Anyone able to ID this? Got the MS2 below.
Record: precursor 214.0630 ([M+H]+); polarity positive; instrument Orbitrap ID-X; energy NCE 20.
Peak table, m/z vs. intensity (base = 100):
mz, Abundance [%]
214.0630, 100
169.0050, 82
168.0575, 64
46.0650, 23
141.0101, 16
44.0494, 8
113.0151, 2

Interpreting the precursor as [M+H]+ gives M = 214.0630 - 1.0073, i.e. 213.0557 Da.
formula_candidates=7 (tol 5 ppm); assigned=C10H12ClNO2; error=+0.3 ppm; rdbe=5
Product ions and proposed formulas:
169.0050 C8H6ClO2+, loss of dimethylamine or ethylamine (C2H7N)
168.0575 C9H11ClN+, loss of formic acid (or H2O + CO) (CH2O2)
141.0101 C7H6ClO+, loss of C3H7NO
46.0650 C2H8N+, loss of C8H5ClO2
44.0494 C2H6N+, loss of C8H7ClO2
The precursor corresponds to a C10H12ClNO2 species with structure CN(C)C(C(=O)O)c1ccccc1Cl.
